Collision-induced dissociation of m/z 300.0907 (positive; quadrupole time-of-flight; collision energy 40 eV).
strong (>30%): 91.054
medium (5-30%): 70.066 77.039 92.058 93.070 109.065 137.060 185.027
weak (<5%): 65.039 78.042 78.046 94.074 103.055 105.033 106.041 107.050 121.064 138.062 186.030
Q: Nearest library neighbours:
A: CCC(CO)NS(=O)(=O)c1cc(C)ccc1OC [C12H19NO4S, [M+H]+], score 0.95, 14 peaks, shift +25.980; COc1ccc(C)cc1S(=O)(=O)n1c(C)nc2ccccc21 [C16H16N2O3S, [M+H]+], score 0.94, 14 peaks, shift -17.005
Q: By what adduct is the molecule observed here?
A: [M+H]+
Q: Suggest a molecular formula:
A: C13H17NO5S
Q: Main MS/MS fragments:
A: 93.070 C7H9+, 91.054 C7H7+, 77.039 C6H5+
Q: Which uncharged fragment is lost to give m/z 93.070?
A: C6H9NO5S
Q: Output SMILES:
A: COc1ccc(C)cc1S(=O)(=O)N1CCCC1C(=O)O
Q: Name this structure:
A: (2S)-1-(2-methoxy-5-methylbenzenesulfonyl)pyrrolidine-2-carboxylic acid
